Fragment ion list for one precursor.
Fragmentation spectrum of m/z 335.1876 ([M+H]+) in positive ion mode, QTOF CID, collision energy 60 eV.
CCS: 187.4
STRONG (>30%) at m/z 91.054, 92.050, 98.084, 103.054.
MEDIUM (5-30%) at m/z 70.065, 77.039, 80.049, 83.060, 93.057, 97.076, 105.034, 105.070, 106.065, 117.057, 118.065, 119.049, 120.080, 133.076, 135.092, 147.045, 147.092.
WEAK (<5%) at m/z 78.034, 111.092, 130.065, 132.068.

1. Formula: C20H22N4O
2. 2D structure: c1ccc(-c2cnc(CN3CCN(Cc4ccccn4)CC3)o2)cc1
